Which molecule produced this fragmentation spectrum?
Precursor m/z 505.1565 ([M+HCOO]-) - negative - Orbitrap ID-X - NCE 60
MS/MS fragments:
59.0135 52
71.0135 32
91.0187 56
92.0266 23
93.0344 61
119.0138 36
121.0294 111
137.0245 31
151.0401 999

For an [M+HCOO]- ion, the uncharged species has mass 505.1565 - 44.9982 = 460.1583 Da.
A 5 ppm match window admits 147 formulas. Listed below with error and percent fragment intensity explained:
C20H19F3N8O2 0.0 ppm, 100%
C23H31Cl2FO4 -0.1 ppm, 100%
C15H25N8O7P -0.2 ppm, 100%
C16H24F4N4O7 +0.4 ppm, 100%
C20H28O12 +0.5 ppm, 100%
Result: C20H28O12 (+0.5 ppm, RDBE 7). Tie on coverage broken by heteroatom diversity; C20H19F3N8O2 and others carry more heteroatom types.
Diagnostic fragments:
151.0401 C8H7O3-, loss of C13H22O11
137.0245 C7H5O3-, loss of C14H24O11
121.0294 C7H5O2-, loss of C14H24O12
119.0138 C7H3O2-, loss of C14H26O12
93.0344 C6H5O-, loss of C15H24O13
91.0187 C6H3O-, loss of C15H26O13
71.0135 C3H3O2-, loss of C18H26O12
59.0135 C2H3O2-, loss of C19H26O12; acetate or sugar cross-ring ion
What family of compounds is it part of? Organooxygen compounds / Carbohydrates and carbohydrate conjugates
Spectrum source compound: COC(=O)c1ccccc1OC1OC(CO)C(O)C(O)C1OC1OC(C)C(O)C(O)C1O, C20H28O12.
